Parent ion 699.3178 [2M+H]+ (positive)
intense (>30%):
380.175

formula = C18H24ClN3O2
instrument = Bruker timsTOF Pro 2
collision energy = 20 eV
ccs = 261.7
